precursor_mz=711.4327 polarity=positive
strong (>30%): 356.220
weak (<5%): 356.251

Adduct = [2M+H]+
Formula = C18H25N7O
Fragments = 356.220 C18H26N7O+
Instrument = Bruker timsTOF Pro 2
Collision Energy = 20 eV
Ccs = 286.6
